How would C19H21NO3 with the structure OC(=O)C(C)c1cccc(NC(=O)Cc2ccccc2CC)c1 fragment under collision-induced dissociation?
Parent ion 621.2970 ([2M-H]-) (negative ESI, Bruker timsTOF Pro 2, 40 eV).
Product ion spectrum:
119.0866:223 120.0788:27 120.0828:128 145.0660:308 266.1551:999
